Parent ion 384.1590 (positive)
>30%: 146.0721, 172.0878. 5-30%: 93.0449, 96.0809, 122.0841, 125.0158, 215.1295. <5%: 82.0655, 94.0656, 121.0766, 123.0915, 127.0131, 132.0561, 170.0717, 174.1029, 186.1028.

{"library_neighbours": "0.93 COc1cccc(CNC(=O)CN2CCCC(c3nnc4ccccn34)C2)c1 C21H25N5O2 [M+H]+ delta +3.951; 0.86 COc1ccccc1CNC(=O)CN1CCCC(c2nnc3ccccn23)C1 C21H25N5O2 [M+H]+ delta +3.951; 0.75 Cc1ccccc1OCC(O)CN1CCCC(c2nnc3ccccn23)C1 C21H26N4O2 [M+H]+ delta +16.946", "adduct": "[M+H]+", "formula": "C20H22ClN5O", "smiles": "C1C(c2nnc3ccccn23)CCCN1CC(=O)NCc1cccc(Cl)c1", "instrument": "Bruker timsTOF Pro 2", "collision_energy": "60 eV", "ccs": "192.7"}
